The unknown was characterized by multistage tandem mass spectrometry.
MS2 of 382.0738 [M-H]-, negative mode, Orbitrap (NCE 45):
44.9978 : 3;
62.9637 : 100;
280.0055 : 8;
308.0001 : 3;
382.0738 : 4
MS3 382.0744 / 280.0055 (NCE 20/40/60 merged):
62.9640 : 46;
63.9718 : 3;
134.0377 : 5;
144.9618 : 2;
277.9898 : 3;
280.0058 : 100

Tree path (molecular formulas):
C15H23Cl2NO4P-, minus C5H10O2 gives C10H13Cl2NO2P-
Which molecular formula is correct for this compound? C15H24Cl2NO4P
What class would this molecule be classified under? Benzene and substituted derivatives / Halobenzenes
Putative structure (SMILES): CCOC(OCC)P(=O)(O)CCCNCc1ccc(Cl)c(Cl)c1
